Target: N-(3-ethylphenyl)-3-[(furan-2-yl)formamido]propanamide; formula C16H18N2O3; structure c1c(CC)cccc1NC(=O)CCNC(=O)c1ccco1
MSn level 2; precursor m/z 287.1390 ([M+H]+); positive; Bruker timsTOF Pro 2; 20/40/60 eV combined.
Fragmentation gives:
{94.065 <4>; 95.013 <100>; 112.040 <10>; 122.096 <5>; 124.040 <39>; 158.096 <4>; 166.050 <58>; 176.107 <6>}
